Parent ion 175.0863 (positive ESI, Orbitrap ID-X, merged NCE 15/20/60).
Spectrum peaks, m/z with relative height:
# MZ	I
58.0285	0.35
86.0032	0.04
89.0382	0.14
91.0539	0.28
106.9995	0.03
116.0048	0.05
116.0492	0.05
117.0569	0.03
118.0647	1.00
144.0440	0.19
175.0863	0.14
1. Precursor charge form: [M+H]+
2. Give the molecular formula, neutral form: C10H10N2O
3. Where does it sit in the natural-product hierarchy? Alkaloids; Tryptophan alkaloids
4. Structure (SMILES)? C(=O)(NC)c1cc2ccccc2[nH]1
5. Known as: N-methyl-1H-indole-2-carboxamide
